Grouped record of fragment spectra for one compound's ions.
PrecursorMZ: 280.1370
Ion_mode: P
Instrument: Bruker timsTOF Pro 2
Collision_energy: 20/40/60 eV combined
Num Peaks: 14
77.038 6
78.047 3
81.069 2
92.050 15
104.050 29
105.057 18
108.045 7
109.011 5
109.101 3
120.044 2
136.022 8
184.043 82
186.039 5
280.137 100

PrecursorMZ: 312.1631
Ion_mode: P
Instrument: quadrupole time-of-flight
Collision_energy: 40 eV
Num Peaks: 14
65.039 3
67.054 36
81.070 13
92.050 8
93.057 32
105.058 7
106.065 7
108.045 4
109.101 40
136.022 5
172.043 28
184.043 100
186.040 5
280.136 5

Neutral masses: 311.1559 from 280.1370 as [M+H-CH3OH]+; 311.1558 from 312.1631 as [M+H]+.
{"formula": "C16H25NO3S", "fragments": "from the [M+H-CH3OH]+ precursor, 184.043 C8H10NO2S+; 136.022 C7H6NS+; 105.057 C7H7N+; 104.050 C7H6N+; 92.050 C6H6N+", "smiles": "COCCC1(CNc2ccccc2S(C)(=O)=O)CCCC1"}
